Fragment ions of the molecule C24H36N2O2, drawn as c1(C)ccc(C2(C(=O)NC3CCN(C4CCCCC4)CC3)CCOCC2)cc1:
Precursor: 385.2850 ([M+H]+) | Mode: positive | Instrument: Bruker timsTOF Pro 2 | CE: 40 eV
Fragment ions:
strong (>30%): 166.159 [C11H20N+] 175.113 [C12H15O+] 385.285 [C24H37N2O2+]
medium (5-30%): 105.070 [C8H9+] 131.086 [C10H11+] 145.102 [C11H13+] 157.102 [C12H13+] 286.180 [C18H24NO2+]
CCS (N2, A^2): 201.1
